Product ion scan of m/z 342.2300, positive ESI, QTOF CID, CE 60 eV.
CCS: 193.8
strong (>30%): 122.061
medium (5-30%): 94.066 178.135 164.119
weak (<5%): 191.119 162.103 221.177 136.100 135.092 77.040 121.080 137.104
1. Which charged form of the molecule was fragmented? [M+H]+
2. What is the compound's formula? C19H27N5O
3. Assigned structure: Cc1cc(N2CCN(C(=O)c3ccc(C)n3C)CC2)nc(C(C)C)n1
